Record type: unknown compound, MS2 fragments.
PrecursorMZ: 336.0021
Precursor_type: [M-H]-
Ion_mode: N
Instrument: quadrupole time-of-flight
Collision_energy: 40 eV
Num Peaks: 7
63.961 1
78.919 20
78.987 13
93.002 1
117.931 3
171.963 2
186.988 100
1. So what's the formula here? C10H16BrN3O3S
2. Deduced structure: CC(C)c1n[nH]c(C(=O)NCCS(C)(=O)=O)c1Br
